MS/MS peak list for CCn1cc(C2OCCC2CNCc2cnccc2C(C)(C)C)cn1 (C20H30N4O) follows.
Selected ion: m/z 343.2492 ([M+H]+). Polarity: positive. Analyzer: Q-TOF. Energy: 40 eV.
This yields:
[94.065,10] (C6H8N+)
[106.065,9] (C7H8N+)
[107.073,13] (C7H9N+)
[109.076,2] (C6H9N2+)
[120.081,5] (C8H10N+)
[121.077,2] (C7H9N2+)
[121.088,2] (C8H11N+)
[132.081,7] (C9H10N+)
[133.089,12] (C9H11N+)
[134.097,10] (C9H12N+)
[136.112,6] (C9H14N+)
[137.108,2] (C8H13N2+)
[148.113,100] (C10H14N+)
[150.128,7] (C10H16N+)
[153.103,4] (C8H13N2O+)
[162.115,5] (C10H14N2+)
[167.118,24] (C9H15N2O+)
[175.123,3] (C11H15N2+)
[177.139,70] (C11H17N2+)
